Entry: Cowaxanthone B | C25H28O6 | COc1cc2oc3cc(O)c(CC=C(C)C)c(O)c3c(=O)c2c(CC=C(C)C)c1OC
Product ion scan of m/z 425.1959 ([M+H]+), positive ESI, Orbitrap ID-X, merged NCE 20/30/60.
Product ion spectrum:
242.057;46 C14H10O4+,269.044;53 C15H9O5+,270.052;109 C15H10O5+,285.076;57 C16H13O5+,297.039;82 C16H9O6+,298.047;141 C16H10O6+,313.071;389 C17H13O6+,321.076;57 C19H13O5+,336.099;34 C20H16O5+,351.122;68 C21H19O5+,369.132;999 C21H21O6+,425.195;183 C25H29O6+
